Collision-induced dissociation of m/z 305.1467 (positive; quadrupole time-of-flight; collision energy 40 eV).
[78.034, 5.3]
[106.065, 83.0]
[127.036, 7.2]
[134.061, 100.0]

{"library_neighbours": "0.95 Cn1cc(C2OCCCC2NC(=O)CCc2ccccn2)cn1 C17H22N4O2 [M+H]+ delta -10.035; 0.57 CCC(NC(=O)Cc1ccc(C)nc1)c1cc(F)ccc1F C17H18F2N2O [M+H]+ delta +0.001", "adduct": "[M+H]+", "candidate_formulas": "C17H18F2N2O (+2.3 ppm), C17H21FN2S (-5.0 ppm), C11H20F4N2O3 (-5.2 ppm), C12H18F6N2 (+6.6 ppm); 29 CHNOPSFCl formulas within 10 ppm", "formula": "C17H18F2N2O", "precursor_ion": "C17H19F2N2O+", "smiles": "CC(CNC(=O)CCc1ccccn1)c1ccc(F)c(F)c1"}
